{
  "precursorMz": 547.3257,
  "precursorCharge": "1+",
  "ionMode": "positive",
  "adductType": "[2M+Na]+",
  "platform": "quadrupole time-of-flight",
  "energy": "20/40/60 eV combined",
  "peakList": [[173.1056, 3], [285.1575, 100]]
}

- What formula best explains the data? C15H22N2O2
- What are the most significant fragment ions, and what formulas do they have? 285.1575 C15H22N2NaO2+, 173.1056 C9H14N2Na+
- Assigned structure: CC(C)N(Cc1ccccn1)C(=O)CC1CCCO1
